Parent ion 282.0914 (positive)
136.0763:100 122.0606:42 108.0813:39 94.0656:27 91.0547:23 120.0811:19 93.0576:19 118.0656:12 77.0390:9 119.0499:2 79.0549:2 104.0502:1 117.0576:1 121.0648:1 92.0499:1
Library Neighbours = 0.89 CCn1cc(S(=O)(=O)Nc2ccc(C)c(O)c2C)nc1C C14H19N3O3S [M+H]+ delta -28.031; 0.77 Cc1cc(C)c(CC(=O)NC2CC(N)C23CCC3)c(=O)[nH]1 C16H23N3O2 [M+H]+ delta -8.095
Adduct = [M+H]+
Formula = C12H15N3O3S
Diagnostic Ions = 77.0390 = phenyl
Smiles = Cc1ccc(NS(=O)(=O)c2cn(C)cn2)c(C)c1O
Instrument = Bruker timsTOF Pro 2
Collision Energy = 60 eV
Ccs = 163.4
